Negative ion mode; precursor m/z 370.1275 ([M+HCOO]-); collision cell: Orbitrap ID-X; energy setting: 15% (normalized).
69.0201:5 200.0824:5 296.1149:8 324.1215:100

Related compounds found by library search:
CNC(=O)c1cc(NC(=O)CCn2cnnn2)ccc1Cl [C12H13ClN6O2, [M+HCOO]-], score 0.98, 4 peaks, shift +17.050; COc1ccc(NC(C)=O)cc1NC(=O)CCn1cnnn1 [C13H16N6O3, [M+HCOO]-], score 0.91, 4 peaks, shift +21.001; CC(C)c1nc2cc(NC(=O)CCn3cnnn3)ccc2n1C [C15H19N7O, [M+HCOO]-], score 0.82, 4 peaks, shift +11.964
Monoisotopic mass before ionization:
325.1287
Formulas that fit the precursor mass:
C17H18F3NO2 (+1.0 ppm), C10H18F3N7S (-1.1 ppm), C15H15N7O2 (+1.8 ppm), C12H19ClF3N5 (+3.7 ppm), C7H19F4N7OS (-4.6 ppm); 26 CHNOPSFCl formulas within 5 ppm
Formula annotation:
C15H15N7O2
Proposed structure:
Cn1ccnc1C(=O)c1ccc(NC(=O)CCn2cnnn2)cc1
